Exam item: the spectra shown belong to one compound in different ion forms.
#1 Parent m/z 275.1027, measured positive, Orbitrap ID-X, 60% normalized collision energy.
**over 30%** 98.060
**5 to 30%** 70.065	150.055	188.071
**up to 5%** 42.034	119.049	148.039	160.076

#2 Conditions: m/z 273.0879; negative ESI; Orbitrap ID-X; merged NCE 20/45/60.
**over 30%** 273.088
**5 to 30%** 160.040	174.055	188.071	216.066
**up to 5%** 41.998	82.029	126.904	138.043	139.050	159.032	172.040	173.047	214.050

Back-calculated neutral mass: 274.0954 from 275.1027 as [M+H]+; 274.0952 from 273.0879 as [M-H]-.
1. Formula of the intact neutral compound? C14H14N2O4
2. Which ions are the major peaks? from the [M+H]+ precursor, 188.071 C11H10NO2+; 160.076 C10H10NO+; 150.055 C8H8NO2+; 98.060 C5H8NO+; 70.065 C4H8N+
3. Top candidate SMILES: O=C1CCC(N2Cc3ccc(O)cc3C2=O)C(=O)N1C
4. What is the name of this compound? 3-(6-Hydroxy-1-oxoisoindolin-2-yl)-1-methylpiperidine-2,6-dione
